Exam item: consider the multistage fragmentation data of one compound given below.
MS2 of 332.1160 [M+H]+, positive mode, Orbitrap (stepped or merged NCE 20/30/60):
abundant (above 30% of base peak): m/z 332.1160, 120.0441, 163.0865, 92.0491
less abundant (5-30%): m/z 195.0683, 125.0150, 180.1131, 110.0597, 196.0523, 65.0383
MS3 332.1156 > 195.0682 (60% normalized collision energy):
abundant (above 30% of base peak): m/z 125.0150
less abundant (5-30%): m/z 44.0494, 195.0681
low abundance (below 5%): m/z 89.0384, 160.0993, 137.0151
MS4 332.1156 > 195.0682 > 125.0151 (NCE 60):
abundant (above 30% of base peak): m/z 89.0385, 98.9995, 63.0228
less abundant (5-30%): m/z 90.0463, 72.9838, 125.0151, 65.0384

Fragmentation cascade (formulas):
C17H19ClN3O2+ -(C7H7NO2)-> C10H12ClN2+ -(C3H6N2)-> C7H6Cl+
FORMULA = C17H18ClN3O2
SMILES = Cc1ccc(C(=O)NCCNC(=O)Cc2ccc(Cl)cc2)cn1
